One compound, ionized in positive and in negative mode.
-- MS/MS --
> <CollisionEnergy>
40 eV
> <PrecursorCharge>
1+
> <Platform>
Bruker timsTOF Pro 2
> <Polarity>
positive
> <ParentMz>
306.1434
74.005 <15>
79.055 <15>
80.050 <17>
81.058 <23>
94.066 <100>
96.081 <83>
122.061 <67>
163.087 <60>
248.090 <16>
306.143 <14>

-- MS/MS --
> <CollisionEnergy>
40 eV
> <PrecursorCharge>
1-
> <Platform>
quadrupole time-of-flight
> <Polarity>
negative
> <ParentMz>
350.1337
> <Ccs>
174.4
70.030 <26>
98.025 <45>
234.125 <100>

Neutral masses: 305.1361 from 306.1434 as [M+H]+; 305.1355 from 350.1337 as [M+HCOO]-.
FORMULA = C13H18F3N3O2
FRAGMENTS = from the [M+H]+ precursor, 163.087 C9H11N2O+
SMILES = Cc1ncc(C(=O)NCC(C)(O)C(F)(F)F)c(C(C)C)n1
